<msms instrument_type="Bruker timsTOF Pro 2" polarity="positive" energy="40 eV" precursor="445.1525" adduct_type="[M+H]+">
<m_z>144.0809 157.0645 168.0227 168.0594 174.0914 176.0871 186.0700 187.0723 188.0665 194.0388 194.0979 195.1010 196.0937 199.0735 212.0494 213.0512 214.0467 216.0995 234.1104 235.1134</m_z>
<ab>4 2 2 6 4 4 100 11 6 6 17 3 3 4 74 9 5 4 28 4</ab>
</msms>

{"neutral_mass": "444.1443", "formula": "C19H23F3N4O3S", "fragments": "234.1104 C11H15F3NO+; 216.0995 C11H13F3N+; 194.0979 C11H13FNO+; 194.0388 C8H8N3OS+; 186.0700 C7H12N3OS+; 174.0914 C11H12NO+; 168.0594 C7H10N3S+; 144.0809 C10H10N+", "rdbe": "9", "groups": "alcohol, urea, benzene ring, trifluoromethyl", "smiles": "O=C(NCC(CO)Cc1ccccc1C(F)(F)F)Nc1nnc(C2CCOCC2)s1", "name": "1-(3-hydroxy-2-{[2-(trifluoromethyl)phenyl]methyl}propyl)-3-[5-(oxan-4-yl)-1,3,4-thiadiazol-2-yl]urea"}
